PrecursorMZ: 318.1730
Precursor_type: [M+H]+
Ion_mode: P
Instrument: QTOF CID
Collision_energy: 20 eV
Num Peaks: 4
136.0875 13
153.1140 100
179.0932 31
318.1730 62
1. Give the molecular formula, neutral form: C16H20FN5O
2. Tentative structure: c1c(F)cccc1CCNC(=O)NCc1nnc2n1CCCC2
